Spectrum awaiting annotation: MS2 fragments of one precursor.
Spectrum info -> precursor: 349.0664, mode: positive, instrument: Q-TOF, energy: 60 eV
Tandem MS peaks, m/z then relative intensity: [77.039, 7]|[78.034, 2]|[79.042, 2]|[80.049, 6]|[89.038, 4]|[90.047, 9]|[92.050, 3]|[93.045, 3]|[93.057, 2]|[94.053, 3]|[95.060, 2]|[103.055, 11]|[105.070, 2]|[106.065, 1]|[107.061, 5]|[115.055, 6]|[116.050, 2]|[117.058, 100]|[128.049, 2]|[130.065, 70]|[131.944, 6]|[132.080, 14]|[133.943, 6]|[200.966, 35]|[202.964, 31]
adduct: [M+H]+
formula: C15H17BrN4O
smiles: Cc1c(Br)c(C(=O)NC(c2cccnc2)C2CC2)nn1C
